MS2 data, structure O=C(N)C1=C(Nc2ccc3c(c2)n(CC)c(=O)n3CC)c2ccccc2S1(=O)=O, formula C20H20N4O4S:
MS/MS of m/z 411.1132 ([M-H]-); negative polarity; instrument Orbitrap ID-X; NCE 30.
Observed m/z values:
(41.9979, 0.04) (CNO-)
(275.1043, 0.22)
(304.1433, 0.16)
(339.0657, 0.05)
(368.1047, 1.00)
